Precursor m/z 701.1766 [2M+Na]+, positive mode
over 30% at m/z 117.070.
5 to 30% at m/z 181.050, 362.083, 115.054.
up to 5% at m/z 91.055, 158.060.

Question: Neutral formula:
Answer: C19H17NO3S
Question: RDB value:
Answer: 12
Question: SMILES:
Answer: O=S(=O)(CC=Cc1ccccc1)Cc1coc(-c2ccccc2)n1
Question: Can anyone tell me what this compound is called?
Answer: 2-phenyl-4-[(3-phenylprop-2-ene-1-sulfonyl)methyl]-1,3-oxazole
Question: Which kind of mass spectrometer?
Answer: Bruker timsTOF Pro 2
Question: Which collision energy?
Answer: 60 eV
Question: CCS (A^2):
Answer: 256.0
